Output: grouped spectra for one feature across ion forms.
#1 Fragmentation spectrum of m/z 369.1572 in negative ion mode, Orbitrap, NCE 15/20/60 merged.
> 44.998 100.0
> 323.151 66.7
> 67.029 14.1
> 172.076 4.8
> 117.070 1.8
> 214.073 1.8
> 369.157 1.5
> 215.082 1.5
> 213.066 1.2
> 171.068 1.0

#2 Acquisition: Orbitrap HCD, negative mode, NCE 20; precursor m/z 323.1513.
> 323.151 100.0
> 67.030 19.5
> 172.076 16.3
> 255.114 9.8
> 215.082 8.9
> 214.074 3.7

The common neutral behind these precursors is 324.1590 from 369.1572 as [M+HCOO]-; 324.1586 from 323.1513 as [M-H]-.
{"formula": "C18H20N4O2", "fragments": "from the [M+HCOO]- precursor, 323.151 C18H19N4O2-", "smiles": "Cc1ccc(-c2cc(CC(=O)NCCCn3ccnc3)no2)cc1"}
